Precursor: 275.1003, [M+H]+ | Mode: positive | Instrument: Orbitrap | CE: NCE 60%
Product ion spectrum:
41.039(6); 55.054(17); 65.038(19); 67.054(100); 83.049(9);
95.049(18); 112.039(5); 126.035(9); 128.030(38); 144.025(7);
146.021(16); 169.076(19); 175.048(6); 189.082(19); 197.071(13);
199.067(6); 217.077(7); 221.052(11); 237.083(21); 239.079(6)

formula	C12H13F3N2O2
fragments	237.083 C12H11F2N2O+, 189.082 C11H10FN2+, 169.076 C11H9N2+, 128.030 C6H4F2N+, 67.054 C5H7+
groups	carboxylic acid; pyridine; pyrrolidine; trifluoromethyl
smiles	CC1CN(c2ncccc2C(F)(F)F)CC1C(=O)O
